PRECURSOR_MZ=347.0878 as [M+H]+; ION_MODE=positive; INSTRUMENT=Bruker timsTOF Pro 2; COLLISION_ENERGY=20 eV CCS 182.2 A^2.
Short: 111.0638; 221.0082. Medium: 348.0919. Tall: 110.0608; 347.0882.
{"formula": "C14H16F2N2O4S", "smiles": "S(=O)(=O)(NCc1nc(C)c(C)o1)c1ccc(OCC(F)F)cc1"}
